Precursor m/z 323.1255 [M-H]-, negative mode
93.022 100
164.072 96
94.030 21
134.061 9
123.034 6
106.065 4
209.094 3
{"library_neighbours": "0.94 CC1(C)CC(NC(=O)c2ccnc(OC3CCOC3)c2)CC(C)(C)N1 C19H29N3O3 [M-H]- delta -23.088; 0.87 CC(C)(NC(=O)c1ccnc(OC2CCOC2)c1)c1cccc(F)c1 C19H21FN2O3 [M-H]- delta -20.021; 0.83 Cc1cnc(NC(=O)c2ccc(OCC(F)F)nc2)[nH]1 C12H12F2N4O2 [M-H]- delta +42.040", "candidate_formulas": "C15H20N2O6 (+2.0 ppm), C16H16N6O2 (-2.2 ppm), C10H22Cl2N8 (-5.2 ppm); 50 CHNOPSFCl formulas within 10 ppm", "formula": "C15H20N2O6", "fragments": "164.072 C9H10NO2-; 94.030 C5H4NO-; 93.022 C5H3NO-", "smiles": "COCCC(NC(=O)c1ccnc(OC2CCOC2)c1)C(=O)O", "name": "4-methoxy-2-{[2-(oxolan-3-yloxy)pyridin-4-yl]formamido}butanoic acid", "instrument": "Bruker timsTOF Pro 2", "collision_energy": "40 eV", "ccs": "187.9"}
